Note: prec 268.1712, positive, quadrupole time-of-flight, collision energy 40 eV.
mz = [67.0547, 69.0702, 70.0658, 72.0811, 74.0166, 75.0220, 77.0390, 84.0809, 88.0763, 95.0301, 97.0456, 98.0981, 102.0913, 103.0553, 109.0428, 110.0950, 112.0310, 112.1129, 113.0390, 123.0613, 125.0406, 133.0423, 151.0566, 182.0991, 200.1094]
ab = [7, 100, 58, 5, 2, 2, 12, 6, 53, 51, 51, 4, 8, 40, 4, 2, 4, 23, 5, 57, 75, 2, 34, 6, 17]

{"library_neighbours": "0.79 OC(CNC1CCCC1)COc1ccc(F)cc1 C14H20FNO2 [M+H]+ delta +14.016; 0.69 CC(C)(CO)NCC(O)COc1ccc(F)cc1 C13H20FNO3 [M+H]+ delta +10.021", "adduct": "[M+H]+", "candidate_formulas": "C15H22FNO2 (+1.7 ppm), C12H23F2NO3 (-2.5 ppm), C10H25N3O3S (+8.5 ppm); 8 CHNOPSFCl formulas within 10 ppm", "formula": "C15H22FNO2", "fragments": "125.0406 C7H6FO+; 70.0658 C4H8N+; 69.0702 C5H9+", "rdbe": "5", "smiles": "CC(C1CC1)N(C)CC(O)COc1ccc(F)cc1"}
